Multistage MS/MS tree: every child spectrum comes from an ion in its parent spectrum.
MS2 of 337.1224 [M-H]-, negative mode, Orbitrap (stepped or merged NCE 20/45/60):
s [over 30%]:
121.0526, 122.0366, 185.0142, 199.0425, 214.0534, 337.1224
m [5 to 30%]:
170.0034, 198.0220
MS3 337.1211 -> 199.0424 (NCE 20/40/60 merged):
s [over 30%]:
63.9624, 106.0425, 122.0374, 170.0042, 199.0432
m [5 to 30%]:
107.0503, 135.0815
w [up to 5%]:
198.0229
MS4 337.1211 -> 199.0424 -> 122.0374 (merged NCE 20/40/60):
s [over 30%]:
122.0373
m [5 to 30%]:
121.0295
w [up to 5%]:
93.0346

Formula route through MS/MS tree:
C16H21N2O4S- -(C7H10N2O)-> C9H11O3S-
FORMULA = C16H22N2O4S
SMILES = CCOc1ccc(S(=O)(=O)NCC(O)c2cccn2C)cc1C
